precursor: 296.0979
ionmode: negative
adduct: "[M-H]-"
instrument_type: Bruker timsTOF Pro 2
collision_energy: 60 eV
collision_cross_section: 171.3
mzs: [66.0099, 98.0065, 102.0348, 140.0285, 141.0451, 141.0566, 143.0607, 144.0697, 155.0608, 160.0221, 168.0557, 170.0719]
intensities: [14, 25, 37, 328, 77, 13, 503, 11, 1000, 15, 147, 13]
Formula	C15H15N5S
Smiles	c1ccc(-c2ncc[nH]2)c(CNc2nc(C3CC3)ns2)c1
